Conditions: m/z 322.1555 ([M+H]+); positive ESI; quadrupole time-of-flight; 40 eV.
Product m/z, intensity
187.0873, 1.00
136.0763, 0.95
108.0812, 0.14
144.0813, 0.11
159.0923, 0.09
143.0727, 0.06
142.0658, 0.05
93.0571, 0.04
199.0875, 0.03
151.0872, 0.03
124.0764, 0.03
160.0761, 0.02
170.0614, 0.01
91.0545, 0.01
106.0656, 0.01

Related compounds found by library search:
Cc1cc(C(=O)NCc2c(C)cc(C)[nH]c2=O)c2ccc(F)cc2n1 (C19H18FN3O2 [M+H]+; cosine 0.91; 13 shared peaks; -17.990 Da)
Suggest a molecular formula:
C19H19N3O2
Report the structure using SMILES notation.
Cc1cc(C(=O)NCc2c(C)cc(C)[nH]c2=O)c2ccccc2n1
